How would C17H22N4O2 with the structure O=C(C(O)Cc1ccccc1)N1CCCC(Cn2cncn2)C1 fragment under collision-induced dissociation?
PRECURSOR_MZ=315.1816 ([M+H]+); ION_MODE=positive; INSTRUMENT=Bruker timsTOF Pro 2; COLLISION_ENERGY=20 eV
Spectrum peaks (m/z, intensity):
{"peaks": {"98.097": [11, "C6H12N+"],"121.065": [2, "C8H9O+"],"131.050": [16, "C9H7O+"],"167.130": [38, "C8H15N4+"],"193.109": [23, "C9H13N4O+"],"228.138": [3, "C15H18NO+"],"246.150": [26, "C15H20NO2+"],"269.177": [2, "C16H21N4+"],"297.172": [13, "C17H21N4O+"],"315.182": [100, "C17H23N4O2+"]}}
